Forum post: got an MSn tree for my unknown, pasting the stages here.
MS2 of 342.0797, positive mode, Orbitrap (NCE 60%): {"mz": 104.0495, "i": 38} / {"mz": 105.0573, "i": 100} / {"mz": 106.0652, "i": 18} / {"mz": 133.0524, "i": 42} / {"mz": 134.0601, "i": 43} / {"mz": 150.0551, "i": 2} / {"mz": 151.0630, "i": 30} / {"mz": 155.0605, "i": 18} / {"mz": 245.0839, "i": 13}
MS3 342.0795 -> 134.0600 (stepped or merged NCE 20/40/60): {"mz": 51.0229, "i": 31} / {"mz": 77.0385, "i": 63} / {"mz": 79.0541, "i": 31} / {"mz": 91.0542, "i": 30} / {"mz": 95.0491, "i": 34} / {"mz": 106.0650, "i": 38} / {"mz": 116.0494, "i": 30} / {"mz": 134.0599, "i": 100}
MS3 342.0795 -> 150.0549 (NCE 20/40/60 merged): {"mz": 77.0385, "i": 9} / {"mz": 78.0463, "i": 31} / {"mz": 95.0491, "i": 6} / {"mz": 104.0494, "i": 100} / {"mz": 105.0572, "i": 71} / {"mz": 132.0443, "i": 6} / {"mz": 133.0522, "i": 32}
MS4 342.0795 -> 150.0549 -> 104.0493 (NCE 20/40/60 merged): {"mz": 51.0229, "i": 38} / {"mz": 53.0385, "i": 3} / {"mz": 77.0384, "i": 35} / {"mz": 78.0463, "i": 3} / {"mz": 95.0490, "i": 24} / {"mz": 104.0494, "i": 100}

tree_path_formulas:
C18H16NO4S+ -(C10H8O3S)-> C8H8NO+
C18H16NO4S+ -(C10H8O2S)-> C8H8NO2+ -(CH2O2)-> C7H6N+
Q: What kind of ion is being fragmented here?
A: [M+H]+
Q: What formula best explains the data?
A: C18H15NO4S
Q: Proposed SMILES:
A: CN(c1ccccc1C(=O)O)S(=O)(=O)c1cccc2ccccc12
Q: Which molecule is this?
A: 2-[methyl(1-naphthylsulfonyl)amino]benzoic acid
